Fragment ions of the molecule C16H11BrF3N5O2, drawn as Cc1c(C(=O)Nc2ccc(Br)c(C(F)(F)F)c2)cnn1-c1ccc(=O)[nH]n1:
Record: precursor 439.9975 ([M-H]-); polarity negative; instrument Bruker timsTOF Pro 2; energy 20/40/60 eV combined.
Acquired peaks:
strong (>30%): 439.997 237.949 201.042 175.063 173.036 110.036
medium (5-30%): 148.052 134.037 133.052 78.919
